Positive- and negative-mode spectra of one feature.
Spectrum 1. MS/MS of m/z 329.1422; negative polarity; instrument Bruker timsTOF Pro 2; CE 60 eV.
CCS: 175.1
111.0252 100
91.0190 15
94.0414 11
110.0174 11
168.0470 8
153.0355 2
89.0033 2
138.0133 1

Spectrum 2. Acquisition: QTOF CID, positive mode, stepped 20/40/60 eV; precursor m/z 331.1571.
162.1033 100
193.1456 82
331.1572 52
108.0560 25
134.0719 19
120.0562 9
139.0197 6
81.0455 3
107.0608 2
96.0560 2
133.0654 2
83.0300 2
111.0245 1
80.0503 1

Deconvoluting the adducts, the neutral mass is 330.1495 from 329.1422 as [M-H]-, 330.1498 from 331.1571 as [M+H]+.
- Which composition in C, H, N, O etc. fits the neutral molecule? C17H19FN4O2
- Assign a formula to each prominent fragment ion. from the [M-H]- precursor, 168.0470 C8H7FNO2-, 111.0252 C6H4FO-, 94.0414 C4H4N3-, 91.0190 C6H3O-
- Enter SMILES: CN(C(=O)c1cc(F)ccc1O)C1CCCN(c2cccnn2)C1
- Proper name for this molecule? 5-fluoro-2-hydroxy-N-methyl-N-[1-(pyridazin-3-yl)piperidin-3-yl]benzamide
